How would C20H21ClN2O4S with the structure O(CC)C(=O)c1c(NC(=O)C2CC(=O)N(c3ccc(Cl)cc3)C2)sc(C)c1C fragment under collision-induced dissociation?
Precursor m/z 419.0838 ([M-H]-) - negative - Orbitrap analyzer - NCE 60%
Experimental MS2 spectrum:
41.9980:24 98.0241:7 109.0111:7 126.0110:17 136.0219:13 152.0167:100 162.0374:15 163.0215:8 174.0551:7 180.0213:38 190.0323:15 191.0166:10 192.0481:7 193.0191:10 206.0272:57 207.0351:15 208.0164:15 208.0427:29 209.0268:13 234.0220:56
